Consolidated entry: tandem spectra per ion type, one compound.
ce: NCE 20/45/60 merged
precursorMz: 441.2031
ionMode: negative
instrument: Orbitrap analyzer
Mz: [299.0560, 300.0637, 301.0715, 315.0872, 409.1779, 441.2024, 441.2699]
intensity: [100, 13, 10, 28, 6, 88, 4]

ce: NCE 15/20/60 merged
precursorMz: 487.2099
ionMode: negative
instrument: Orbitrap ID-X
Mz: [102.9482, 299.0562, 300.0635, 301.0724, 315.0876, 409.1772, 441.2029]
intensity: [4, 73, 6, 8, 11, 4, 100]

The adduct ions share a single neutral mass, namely 442.2104 from 441.2031 as [M-H]-, 442.2117 from 487.2099 as [M+HCOO]-.
Question: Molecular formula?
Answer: C25H26N6O2
Question: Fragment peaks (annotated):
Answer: from the [M+HCOO]- precursor, 441.2029 C25H25N6O2-, 409.1772 C24H21N6O-, 315.0876 C18H11N4O2-, 301.0724 C17H9N4O2-, 299.0562 C17H7N4O2-
Question: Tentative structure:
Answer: C#Cc1cccc(Nc2ncnc3cc(OC)c(NC(=O)N4CC5CCN(C)C5C4)cc23)c1
Question: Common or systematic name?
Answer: Theliatinib
